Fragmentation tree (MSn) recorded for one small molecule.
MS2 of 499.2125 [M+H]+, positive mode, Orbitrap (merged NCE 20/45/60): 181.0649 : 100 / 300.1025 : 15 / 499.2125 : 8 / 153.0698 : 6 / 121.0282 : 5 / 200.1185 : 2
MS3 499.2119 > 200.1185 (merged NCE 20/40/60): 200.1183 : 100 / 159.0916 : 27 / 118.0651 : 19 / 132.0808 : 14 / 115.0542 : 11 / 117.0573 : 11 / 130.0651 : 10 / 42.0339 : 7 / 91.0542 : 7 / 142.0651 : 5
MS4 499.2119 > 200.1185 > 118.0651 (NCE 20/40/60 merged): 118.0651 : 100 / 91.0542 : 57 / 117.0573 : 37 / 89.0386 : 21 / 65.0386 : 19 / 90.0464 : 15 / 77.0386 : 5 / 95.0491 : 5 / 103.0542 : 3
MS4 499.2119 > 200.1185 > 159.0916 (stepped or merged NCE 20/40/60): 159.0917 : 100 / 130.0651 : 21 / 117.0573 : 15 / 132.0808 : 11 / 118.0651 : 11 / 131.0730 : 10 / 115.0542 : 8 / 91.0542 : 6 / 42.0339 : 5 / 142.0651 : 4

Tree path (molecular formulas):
C32H27N4O2+ -(C20H13NO2)-> C12H14N3+ -(C4H6N2)-> C8H8N+
C32H27N4O2+ -(C20H13NO2)-> C12H14N3+ -(C2H3N)-> C10H11N2+
- Formula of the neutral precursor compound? C32H26N4O2
- Chemical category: Benzenoids > Benzene and substituted derivatives > Anilides
- What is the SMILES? Cc1nc2c([nH]1)CCN(C(=O)c1ccc(NC(=O)c3ccccc3-c3ccccc3)cc1)c1ccccc1-2
- Identity: Conivaptan
